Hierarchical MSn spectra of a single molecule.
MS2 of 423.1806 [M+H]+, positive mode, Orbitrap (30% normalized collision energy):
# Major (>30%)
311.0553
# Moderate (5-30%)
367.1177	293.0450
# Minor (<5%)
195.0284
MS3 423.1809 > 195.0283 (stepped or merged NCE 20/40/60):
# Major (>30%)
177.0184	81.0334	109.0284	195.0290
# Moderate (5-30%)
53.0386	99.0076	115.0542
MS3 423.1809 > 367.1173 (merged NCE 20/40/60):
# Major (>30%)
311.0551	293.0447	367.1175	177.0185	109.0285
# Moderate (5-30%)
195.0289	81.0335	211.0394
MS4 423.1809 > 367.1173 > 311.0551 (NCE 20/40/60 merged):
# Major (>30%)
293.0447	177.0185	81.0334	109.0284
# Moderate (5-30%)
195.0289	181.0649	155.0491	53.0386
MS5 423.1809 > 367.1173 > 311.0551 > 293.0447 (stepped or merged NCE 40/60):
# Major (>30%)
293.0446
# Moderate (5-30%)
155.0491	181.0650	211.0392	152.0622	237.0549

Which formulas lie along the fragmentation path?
C25H27O6+ -(C4H8)-> C21H19O6+ -(C4H8)-> C17H11O6+ -(H2O)-> C17H9O5+
- MolecularFormula: C25H26O6
- Which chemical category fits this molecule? Isoflavans
- Top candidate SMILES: CC(C)=CCc1c(O)c(CC=C(C)C)c2occ(-c3ccc(O)cc3O)c(=O)c2c1O
- Compound: 8-prenylluteone
- What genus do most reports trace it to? Erythrina
